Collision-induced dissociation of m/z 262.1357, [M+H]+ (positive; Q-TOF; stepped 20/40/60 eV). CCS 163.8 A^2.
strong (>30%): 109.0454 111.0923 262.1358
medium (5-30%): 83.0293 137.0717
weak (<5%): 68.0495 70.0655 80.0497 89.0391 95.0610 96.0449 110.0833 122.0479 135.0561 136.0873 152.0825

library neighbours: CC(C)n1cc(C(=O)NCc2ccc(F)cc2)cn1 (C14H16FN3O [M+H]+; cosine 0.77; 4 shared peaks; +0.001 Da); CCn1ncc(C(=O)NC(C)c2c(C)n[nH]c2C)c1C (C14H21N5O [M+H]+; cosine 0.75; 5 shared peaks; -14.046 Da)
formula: C14H16FN3O
smiles: Cc1nn(C)c(C)c1C(=O)NCc1ccccc1F
name: N-[(2-fluorophenyl)methyl]-1,3,5-trimethyl-1H-pyrazole-4-carboxamide
